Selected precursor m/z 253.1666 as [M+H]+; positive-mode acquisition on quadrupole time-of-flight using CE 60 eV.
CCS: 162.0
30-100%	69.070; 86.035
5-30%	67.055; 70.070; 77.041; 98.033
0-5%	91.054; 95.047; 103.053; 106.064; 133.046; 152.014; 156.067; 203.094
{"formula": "C12H20N4O2", "smiles": "CC1(C(=O)NCc2nnc(N)o2)CCCCCC1"}
